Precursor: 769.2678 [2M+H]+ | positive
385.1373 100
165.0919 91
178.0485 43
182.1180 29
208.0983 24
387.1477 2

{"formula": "C18H19F3N2O4", "precursor_ion": "C36H39F6N4O8+", "fragments": "385.1373 C18H20F3N2O4+, 182.1180 C10H16NO2+", "smiles": "COc1ccc(CCNC(=O)Nc2ccc(OC(F)(F)F)cc2)cc1OC", "name": "3-[2-(3,4-dimethoxyphenyl)ethyl]-1-[4-(trifluoromethoxy)phenyl]urea", "instrument": "Bruker timsTOF Pro 2", "collision_energy": "40 eV", "ccs": "261.8"}
